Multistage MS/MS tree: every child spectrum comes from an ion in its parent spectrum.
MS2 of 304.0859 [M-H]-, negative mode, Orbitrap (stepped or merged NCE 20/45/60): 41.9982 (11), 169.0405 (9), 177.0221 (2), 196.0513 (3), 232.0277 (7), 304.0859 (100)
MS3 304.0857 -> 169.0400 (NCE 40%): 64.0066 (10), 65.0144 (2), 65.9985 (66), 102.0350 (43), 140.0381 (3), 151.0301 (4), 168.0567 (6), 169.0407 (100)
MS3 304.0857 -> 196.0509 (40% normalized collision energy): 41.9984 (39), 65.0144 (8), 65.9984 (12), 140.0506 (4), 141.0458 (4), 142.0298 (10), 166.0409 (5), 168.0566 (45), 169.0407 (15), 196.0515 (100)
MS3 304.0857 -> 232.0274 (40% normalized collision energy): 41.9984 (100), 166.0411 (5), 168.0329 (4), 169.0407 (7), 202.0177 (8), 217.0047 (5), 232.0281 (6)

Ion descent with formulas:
C15H15ClN3O2- -(C5H10ClNO)-> C10H5N2O-
C15H15ClN3O2- -(C4H9ClO)-> C11H6N3O-
C15H15ClN3O2- -(C4H8O)-> C11H7ClN3O-
Question: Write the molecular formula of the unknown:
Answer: C15H16ClN3O2
Question: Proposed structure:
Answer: CCC1(O)CN(C(=O)c2cn[nH]c2-c2ccccc2Cl)C1
